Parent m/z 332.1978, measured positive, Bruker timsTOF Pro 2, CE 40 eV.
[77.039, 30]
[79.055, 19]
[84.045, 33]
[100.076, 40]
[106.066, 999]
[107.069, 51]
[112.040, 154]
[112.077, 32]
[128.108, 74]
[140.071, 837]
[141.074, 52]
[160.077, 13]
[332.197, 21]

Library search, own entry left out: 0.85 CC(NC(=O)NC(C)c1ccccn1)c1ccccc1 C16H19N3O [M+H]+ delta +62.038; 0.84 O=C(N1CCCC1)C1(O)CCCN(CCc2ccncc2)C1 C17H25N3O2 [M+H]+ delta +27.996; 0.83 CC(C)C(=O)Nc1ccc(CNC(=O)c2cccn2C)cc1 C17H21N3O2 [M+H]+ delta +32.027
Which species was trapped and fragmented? [M+H]+
Proposed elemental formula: C18H25N3O3
Substructures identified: amide; lactam; tertiary amine; benzene ring; morpholine
Structure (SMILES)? C1C(=O)N(c2ccccc2)CC1C(=O)NCCCN1CCOCC1
